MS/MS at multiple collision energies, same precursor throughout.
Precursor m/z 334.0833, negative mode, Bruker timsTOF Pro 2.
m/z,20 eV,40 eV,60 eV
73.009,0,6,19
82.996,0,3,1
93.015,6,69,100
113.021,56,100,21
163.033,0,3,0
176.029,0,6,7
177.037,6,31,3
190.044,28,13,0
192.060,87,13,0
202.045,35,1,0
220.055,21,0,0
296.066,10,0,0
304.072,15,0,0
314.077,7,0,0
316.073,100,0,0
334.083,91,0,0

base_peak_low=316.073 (C16H12F2N3S-); base_peak_high=93.015 (C6H2F-)
- Which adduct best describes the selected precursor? [M-H]-
- From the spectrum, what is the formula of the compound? C16H15F2N3OS
- What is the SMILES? OCCn1nc(-c2cccs2)cc1NCc1cc(F)ccc1F
